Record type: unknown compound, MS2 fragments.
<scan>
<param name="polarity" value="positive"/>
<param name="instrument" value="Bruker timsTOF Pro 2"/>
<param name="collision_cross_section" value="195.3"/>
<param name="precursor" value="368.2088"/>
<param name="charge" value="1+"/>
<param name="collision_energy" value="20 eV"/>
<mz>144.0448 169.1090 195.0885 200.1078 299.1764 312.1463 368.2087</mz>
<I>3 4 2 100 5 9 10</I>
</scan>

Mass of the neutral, [M+H]+ basis: 368.2088 - 1.0073 = 367.2015 Da
Mass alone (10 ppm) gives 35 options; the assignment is C20H25N5O2, error +1.9 ppm, RDBE 11.
What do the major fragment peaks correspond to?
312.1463 C16H18N5O2+, loss of butene (C4H8)
299.1764 C18H23N2O2+, loss of C2H3N3
200.1078 C13H14NO+, loss of C7H12N4O
169.1090 C7H13N4O+, loss of C13H13NO
144.0448 C9H6NO+, loss of C11H20N4O
Substructure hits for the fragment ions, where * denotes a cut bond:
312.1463 *c1ccc2cc(C(=O)N3CCOC(Cn4ccnn4)C3)[nH]c2c1
299.1764 *CC1CN(C(=O)c2cc3ccc(C(C)(C)C)cc3[nH]2)CCO1
200.1078 *C(=O)c1cc2ccc(C(C)(C)C)cc2[nH]1
169.1090 *N1CCOC(Cn2ccnn2)C1
Spectrum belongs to 6-tert-butyl-2-{2-[(1H-1,2,3-triazol-1-yl)methyl]morpholine-4-carbonyl}-1H-indole (C20H25N5O2); structure given as CC(C)(C)c1ccc2cc(C(=O)N3CCOC(Cn4ccnn4)C3)[nH]c2c1.
